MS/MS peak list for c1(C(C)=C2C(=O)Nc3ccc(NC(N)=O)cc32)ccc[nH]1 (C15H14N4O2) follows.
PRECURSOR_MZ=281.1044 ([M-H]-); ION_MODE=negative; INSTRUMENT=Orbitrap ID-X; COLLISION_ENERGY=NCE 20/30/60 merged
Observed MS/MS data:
```
[41.998,45] "CNO-"
[66.034,38] "C4H4N-"
[147.056,53] "C8H7N2O-"
[171.056,9] "C10H7N2O-"
[195.092,2] "C13H11N2-"
[196.088,3] "C12H10N3-"
[238.098,100] "C14H12N3O-"
[264.078,4] "C15H10N3O2-"
[281.103,88] "C15H13N4O2-"
```
